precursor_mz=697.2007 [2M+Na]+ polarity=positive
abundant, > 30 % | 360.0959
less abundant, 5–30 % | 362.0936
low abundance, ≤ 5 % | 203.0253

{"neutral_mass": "337.1060", "formula": "C16H17F2N3OS", "instrument": "Bruker timsTOF Pro 2", "collision_energy": "40 eV", "ccs": "243.4"}
